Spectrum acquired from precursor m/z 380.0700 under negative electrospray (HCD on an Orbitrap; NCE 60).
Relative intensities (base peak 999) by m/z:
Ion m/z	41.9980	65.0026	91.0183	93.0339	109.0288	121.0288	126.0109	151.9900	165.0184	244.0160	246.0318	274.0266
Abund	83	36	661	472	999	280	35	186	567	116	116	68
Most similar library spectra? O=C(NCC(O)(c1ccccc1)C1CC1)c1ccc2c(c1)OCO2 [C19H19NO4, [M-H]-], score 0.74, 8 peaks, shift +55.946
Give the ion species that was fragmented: [M-H]-
Which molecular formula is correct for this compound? C21H16ClNO4
Translate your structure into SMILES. O=C(Nc1ccc(Cl)cc1C(O)c1ccccc1)c1ccc2c(c1)OCO2
Molecule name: N-{4-chloro-2-[hydroxy(phenyl)methyl]phenyl}-1,3-benzodioxole-5-carboxamide
